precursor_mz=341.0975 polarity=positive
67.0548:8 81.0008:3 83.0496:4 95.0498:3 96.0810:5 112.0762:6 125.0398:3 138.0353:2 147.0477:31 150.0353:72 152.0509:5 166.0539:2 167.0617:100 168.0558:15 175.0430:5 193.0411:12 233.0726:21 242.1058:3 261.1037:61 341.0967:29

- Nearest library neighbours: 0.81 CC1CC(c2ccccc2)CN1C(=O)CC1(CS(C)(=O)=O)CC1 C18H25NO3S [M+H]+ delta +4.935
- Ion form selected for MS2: [M+H]+
- Neutral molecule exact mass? 340.0893
- Candidate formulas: C16H13FN6S (-1.2 ppm), C15H17FN2O4S (+2.7 ppm), C13H20ClF2N2O2P (-4.9 ppm), C10H18ClFN6O2S (+5.2 ppm), C17H18ClFO4 (+7.2 ppm); 100 CHNOPSFCl formulas within 10 ppm
- What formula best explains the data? C15H17FN2O4S
- Fragment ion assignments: 261.1037 C14H14FN2O2+, 167.0617 C8H8FN2O+, 147.0477 C6H11O2S+
- Suggested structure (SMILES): CS(=O)(=O)CC1(Cc2nc(COc3cccc(F)c3)no2)CC1
- Instrument: Bruker timsTOF Pro 2
- Collision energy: 20 eV
- CCS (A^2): 171.7
